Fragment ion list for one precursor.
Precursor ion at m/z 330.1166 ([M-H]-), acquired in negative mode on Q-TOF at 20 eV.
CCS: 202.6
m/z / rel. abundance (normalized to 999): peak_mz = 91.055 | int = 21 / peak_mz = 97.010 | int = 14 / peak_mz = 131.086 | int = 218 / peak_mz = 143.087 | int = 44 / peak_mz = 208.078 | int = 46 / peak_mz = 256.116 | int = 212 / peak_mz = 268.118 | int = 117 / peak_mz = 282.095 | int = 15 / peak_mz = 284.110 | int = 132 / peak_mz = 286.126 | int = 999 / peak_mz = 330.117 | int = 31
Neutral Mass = 331.1242
Precursor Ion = C18H20NO3S-
Fragments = 286.126 C17H20NOS-, 284.110 C17H18NOS-, 268.118 C17H18NS-, 256.116 C16H18NS-, 143.087 C11H11-, 131.086 C10H11-
Neutral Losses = CO2 (carbon dioxide) to 286.126; CH2O2 (formic acid (or H2O + CO)) to 284.110
Formula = C18H21NO3S
Rdbe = 9
Groups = carboxylic acid, alcohol, tertiary amine, benzene ring, piperidine, thiophene
Name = rac-4-{[(3R,4R)-3-(hydroxymethyl)-4-phenylpiperidin-1-yl]methyl}thiophene-2-carboxylic acid
Smiles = O=C(O)c1cc(CN2CCC(c3ccccc3)C(CO)C2)cs1
